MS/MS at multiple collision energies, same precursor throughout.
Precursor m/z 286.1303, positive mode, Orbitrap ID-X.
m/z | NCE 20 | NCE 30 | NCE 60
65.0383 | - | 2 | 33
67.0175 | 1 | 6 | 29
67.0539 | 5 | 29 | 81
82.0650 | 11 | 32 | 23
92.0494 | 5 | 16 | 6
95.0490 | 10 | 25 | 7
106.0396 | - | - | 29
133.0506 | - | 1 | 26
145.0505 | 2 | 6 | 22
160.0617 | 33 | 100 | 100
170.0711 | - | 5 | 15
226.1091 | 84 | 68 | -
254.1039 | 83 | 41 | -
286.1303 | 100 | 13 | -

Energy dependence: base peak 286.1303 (C14H16N5O2+) at low CE -> 160.0617 (C7H6N5+) at high CE.
ADDUCT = [M+H]+
FRAGMENTS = 254.1039 C13H12N5O+; 226.1091 C12H12N5+; 160.0617 C7H6N5+; 67.0539 C5H7+; 67.0175 C4H3O+; 65.0383 C5H5+
FORMULA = C14H15N5O2
SMILES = COCC1(Cc2nc(-c3cccn4ncnc34)no2)CC1
